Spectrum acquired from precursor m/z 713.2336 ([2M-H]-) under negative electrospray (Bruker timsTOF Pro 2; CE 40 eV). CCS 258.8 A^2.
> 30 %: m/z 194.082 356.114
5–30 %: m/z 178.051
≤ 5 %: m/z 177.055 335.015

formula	C19H19NO6
smiles	COc1cccc(C(CC(=O)O)NC(=O)C2COc3ccccc3O2)c1
